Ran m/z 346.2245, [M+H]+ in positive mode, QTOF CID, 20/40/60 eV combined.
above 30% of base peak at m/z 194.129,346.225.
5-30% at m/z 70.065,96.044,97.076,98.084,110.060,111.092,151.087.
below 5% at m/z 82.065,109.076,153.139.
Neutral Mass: 345.2165
Formula: C18H27N5O2
Rdbe: 8
Groups: tertiary amine; piperazine; pyrazole
Smiles: Cc1cc(CN2CCN(CC3CCOC3c3ccnn3C)CC2)on1
Name: 1-[(3-methyl-1,2-oxazol-5-yl)methyl]-4-{[(2R,3S)-2-(1-methyl-1H-pyrazol-5-yl)oxolan-3-yl]methyl}piperazine
